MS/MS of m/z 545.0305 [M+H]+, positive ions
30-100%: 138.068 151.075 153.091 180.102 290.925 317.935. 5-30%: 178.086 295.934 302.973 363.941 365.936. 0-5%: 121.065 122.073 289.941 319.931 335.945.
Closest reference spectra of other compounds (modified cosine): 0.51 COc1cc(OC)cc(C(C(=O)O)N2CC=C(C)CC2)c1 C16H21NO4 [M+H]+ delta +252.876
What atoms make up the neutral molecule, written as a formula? C23H17Cl2F3N2O4S
What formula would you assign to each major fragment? 317.935 C12H4Cl2F2NOS+; 180.102 C10H14NO2+; 153.091 C9H13O2+
Any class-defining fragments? 121.065 = methoxybenzyl
Proposed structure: COc1cc2c(cc1OC)CN(C(=O)c1c(Sc3c(Cl)cccc3Cl)cc(C(F)(F)F)[nH]c1=O)C2
Instrument: Orbitrap ID-X
Collision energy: NCE 60%
